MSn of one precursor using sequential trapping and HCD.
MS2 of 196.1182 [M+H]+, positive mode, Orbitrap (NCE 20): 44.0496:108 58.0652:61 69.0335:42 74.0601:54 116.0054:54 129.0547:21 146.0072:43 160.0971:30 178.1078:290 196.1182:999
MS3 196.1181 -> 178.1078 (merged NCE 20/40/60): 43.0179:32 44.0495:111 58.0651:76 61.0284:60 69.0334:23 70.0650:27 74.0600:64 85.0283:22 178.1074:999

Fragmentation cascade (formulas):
C7H18NO5+ -(H2O)-> C7H16NO4+
{"formula": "C7H17NO5", "name": "meglumine", "smiles": "CNCC(O)C(O)C(O)C(O)CO"}
